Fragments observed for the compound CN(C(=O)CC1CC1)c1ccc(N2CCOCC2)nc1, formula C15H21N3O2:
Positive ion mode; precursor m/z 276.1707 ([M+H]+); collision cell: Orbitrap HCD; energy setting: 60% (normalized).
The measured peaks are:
137.0707 : 100 / 148.0866 : 50 / 55.0540 : 44 / 150.1023 : 44 / 192.1131 : 39 / 96.0804 : 25 / 181.0971 : 18 / 138.0912 : 17 / 121.0758 : 14 / 125.0706 : 10 / 149.0945 : 9 / 80.0492 : 9 / 135.0550 : 8 / 108.0679 : 8 / 109.0758 : 7 / 135.0790 : 6 / 122.0710 : 6 / 107.0601 : 5 / 120.0679 : 5 / 133.0756 : 5
